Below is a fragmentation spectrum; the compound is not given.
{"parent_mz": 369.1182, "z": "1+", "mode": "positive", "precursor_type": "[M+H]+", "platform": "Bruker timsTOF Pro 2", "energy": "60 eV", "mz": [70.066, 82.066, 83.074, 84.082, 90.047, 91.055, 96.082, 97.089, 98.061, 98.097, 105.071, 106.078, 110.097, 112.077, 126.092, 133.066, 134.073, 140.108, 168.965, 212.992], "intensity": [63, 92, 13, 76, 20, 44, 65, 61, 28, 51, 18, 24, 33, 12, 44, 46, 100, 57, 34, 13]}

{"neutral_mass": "368.1099", "precursor_ion": "C17H26BrN2O2+", "fragments": "140.108 C8H14NO+, 134.073 C9H10O+, 98.097 C6H12N+, 97.089 C6H11N+, 96.082 C6H10N+, 84.082 C5H10N+, 82.066 C5H8N+, 70.066 C4H8N+", "diagnostic_ions": "84.082 = tetrahydropyridinium (piperidine type)", "formula": "C17H25BrN2O2", "rdbe": "6", "groups": "amide, secondary amine, benzene ring, piperidine, aryl bromide", "smiles": "CNCC1CCCN(C(=O)C(C)Oc2ccc(C)cc2Br)C1"}
